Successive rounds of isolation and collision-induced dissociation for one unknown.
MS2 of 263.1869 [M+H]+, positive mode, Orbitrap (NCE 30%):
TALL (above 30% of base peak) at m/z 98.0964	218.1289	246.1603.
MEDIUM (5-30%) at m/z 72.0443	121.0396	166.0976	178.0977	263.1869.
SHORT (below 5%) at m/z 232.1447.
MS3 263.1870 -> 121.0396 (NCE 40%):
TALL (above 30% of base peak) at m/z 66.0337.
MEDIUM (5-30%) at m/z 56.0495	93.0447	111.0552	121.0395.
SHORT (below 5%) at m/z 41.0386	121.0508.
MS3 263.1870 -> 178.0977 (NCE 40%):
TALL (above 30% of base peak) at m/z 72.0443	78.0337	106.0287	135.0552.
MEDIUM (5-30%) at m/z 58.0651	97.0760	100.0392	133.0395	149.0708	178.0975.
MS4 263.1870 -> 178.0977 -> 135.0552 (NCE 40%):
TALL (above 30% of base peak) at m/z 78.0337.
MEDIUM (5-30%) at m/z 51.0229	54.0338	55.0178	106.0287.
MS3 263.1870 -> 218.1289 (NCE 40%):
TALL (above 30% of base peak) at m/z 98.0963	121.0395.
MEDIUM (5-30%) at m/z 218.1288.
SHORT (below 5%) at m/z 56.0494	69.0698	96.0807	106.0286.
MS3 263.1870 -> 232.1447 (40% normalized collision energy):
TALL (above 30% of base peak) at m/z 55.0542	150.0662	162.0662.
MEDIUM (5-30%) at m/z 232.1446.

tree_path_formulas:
C14H23N4O+ -(C8H18N2)-> C6H5N2O+
C14H23N4O+ -(C5H11N)-> C9H12N3O+ -(C2H5N)-> C7H7N2O+
C14H23N4O+ -(C2H7N)-> C12H16N3O+
C14H23N4O+ -(CH5N)-> C13H18N3O+
Formula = C14H22N4O
Smiles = c1cc(N2CCC(CCN)C2)ncc1C(=O)N(C)C
Name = 6-[3-(2-aminoethyl)pyrrolidin-1-yl]-N,N-dimethylpyridine-3-carboxamide
